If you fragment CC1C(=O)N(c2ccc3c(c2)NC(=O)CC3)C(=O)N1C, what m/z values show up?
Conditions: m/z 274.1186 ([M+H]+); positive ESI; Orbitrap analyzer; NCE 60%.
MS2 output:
Abundant [> 30 %]: [58.0649	147.0552	171.0554	189.0660]
Less abundant [5–30 %]: [55.0177	57.0697	70.0649	128.0493	135.0551	146.0600	147.0916	161.0709	189.1022]
Low abundance [≤ 5 %]: [135.0916]
